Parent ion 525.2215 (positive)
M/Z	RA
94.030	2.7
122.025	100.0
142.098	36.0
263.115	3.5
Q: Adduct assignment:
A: [2M+H]+
Q: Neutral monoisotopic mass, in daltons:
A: 262.1066
Q: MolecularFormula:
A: C12H14N4O3
Q: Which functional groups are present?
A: amide; urea; pyridine; piperazine
Q: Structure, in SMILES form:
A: O=C(c1ccc(=O)[nH]c1)N1CCN2C(=O)NCC2C1
Q: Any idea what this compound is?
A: 7-(6-hydroxypyridine-3-carbonyl)-octahydroimidazo[1,5-a]pyrazin-3-one
Q: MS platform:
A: Bruker timsTOF Pro 2
Q: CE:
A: 60 eV
Q: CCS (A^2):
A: 212.2
